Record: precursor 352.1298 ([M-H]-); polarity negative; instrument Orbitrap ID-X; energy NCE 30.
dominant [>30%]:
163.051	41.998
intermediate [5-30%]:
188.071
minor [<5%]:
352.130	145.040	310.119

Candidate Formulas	C19H19N3O4 (-1.4 ppm), C12H24F4NO4P (-2.4 ppm), C20H20FN3S (+2.5 ppm), C13H28N3O2PS2 (+2.9 ppm), C16H20FN3O5 (-4.6 ppm); 33 CHNOPSFCl formulas within 5 ppm
Formula	C19H19N3O4
Diagnostic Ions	41.998 = cyanate
Rdbe	12
Groups	amide; lactam; methoxy; benzene ring
Smiles	COc1cccc(N2CC(NC(=O)c3cccc(C(N)=O)c3)CC2=O)c1
